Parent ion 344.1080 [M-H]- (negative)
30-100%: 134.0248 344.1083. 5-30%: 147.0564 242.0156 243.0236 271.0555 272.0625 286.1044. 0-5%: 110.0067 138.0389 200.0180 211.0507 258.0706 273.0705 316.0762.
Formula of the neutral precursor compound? C17H19N3O3S. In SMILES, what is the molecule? CCSc1ccc(C(=O)Nc2cccc(OCC(=O)NC)c2)cn1. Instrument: Bruker timsTOF Pro 2. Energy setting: stepped 20/40/60 eV. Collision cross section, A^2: 189.0.
